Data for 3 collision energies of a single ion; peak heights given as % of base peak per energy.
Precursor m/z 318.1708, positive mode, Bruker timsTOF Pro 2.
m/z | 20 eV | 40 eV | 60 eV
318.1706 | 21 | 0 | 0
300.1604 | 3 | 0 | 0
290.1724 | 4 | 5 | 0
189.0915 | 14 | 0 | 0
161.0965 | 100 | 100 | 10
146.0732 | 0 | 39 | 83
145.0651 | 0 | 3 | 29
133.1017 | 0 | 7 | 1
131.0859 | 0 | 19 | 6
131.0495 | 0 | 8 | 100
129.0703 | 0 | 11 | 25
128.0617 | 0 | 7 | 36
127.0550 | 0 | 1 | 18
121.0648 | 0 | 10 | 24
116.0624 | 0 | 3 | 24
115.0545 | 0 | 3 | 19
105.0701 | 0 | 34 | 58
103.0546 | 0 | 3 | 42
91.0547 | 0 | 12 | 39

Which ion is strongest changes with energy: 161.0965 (C11H13O+) at the low end, 131.0495 (C9H7O+) at the high end.
1. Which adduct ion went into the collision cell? [M+H]+
2. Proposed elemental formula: C18H23NO4
3. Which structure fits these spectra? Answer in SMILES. COc1cc(C2(C(=O)N3CCCC(C(=O)O)C3)CC2)ccc1C
